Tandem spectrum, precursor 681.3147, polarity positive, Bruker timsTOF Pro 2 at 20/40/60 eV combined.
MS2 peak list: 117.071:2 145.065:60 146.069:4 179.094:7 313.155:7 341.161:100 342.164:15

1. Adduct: [2M+H]+
2. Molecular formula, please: C18H20N4O3
3. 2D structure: O=C(NC1CC(C(=O)O)CC1n1ccnn1)c1ccc2c(c1)CCC2
